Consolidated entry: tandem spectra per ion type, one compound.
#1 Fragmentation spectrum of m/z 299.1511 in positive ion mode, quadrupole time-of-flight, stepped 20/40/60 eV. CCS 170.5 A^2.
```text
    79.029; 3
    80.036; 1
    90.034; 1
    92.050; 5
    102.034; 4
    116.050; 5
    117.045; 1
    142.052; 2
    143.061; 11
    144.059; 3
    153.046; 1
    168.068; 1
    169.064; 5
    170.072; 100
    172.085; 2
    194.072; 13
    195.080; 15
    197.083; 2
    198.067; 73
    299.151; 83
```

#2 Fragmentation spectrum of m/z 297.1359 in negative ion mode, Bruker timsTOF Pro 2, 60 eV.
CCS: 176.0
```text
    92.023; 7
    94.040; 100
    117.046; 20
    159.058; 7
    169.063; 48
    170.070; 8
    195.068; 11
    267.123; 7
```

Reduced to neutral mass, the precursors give 298.1438 from 299.1511 as [M+H]+, 298.1432 from 297.1359 as [M-H]-.
FORMULA: C16H18N4O2
FRAGMENTS: from the [M+H]+ precursor, 198.067 C11H8N3O+; 170.072 C10H8N3+; 169.064 C12H9O+; 116.050 C8H6N+; 92.050 C6H6N+
SMILES: CC1(CNC(=O)c2cccc(Nc3ncccn3)c2)COC1
